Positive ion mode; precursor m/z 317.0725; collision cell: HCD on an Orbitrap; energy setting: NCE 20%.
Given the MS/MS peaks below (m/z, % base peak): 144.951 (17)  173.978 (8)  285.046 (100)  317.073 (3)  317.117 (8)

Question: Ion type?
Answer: [M+H]+
Question: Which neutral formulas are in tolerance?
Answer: C13H14ClF5O (-0.3 ppm), C13H17ClN2O3S (+1.2 ppm), C9H15F6O3P (-3.4 ppm), C11H22ClO4PS (-4.0 ppm); 43 CHNOPSFCl formulas within 5 ppm
Question: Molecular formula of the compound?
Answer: C13H17ClN2O3S
Question: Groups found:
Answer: amide; methoxy; carbamate; piperidine; thiophene; aryl chloride
Question: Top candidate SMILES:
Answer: c1cc(Cl)sc1C(=O)NCC1CCN(C(=O)OC)CC1
